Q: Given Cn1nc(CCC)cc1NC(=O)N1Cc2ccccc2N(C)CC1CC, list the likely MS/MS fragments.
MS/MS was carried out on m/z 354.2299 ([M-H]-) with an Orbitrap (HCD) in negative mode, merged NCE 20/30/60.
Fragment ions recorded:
tall [over 30%]: 189.139 [C12H17N2-] 354.229 [C20H28N5O-]. medium [5 to 30%]: 70.066 [C4H8N-] 123.080 [C6H9N3-] 138.103 [C7H12N3-]. short [up to 5%]: 106.066 [C7H8N-] 116.050 [C8H6N-].
